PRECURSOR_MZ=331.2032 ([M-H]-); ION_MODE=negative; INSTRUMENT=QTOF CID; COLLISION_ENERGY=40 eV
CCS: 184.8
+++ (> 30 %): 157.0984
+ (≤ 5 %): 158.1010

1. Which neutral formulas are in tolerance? C19H28N2O3 (+1.5 ppm), C18H33ClO3 (-4.1 ppm), C13H29N6O2P (+4.6 ppm), C19H31ClF2 (+6.7 ppm), C15H24N8O (+9.5 ppm); 18 CHNOPSFCl formulas within 10 ppm
2. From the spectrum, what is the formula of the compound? C19H28N2O3
3. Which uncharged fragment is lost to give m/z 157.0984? C12H14O
4. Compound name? 2-({1-[2-(4-butylphenyl)acetyl]-3-methylpyrrolidin-3-yl}amino)acetic acid
5. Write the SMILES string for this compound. CCCCc1ccc(CC(=O)N2CCC(C)(NCC(=O)O)C2)cc1
